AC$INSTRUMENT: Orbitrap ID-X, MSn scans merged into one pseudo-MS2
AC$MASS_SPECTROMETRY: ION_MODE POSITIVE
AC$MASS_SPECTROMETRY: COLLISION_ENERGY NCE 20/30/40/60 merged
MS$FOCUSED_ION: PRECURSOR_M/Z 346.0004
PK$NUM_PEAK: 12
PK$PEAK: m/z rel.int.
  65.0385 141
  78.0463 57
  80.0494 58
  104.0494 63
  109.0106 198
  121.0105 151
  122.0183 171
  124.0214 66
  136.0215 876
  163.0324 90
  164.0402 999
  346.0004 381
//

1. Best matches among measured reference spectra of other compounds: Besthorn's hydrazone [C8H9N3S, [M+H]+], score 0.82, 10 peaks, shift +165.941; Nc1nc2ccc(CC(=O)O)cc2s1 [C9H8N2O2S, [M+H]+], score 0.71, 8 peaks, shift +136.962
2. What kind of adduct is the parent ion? [M+H]+
3. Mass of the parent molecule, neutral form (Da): 344.9935
4. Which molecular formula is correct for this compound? C15H12BrN3S
5. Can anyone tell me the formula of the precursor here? C15H13BrN3S+
6. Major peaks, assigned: 164.0402 C8H8N2S+; 163.0324 C8H7N2S+; 104.0494 C7H6N+
7. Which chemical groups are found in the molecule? benzene ring, thiazole, aryl bromide
8. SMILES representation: Cn1c(=NN=Cc2ccc(Br)cc2)sc2ccccc21
